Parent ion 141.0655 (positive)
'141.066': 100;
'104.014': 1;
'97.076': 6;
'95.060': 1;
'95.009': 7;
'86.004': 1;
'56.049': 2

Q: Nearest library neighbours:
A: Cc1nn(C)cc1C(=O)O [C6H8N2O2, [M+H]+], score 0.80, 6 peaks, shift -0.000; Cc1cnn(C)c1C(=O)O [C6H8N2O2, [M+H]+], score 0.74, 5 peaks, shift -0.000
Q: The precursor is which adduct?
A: [M+H]+
Q: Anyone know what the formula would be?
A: C6H8N2O2
Q: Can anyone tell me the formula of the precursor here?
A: C6H9N2O2+
Q: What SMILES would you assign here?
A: Cc1ncn(C)c1C(=O)O
Q: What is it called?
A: 1,4-Dimethyl-1H-imidazole-5-carboxylic acid
Q: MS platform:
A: Orbitrap ID-X
Q: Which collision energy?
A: NCE 20
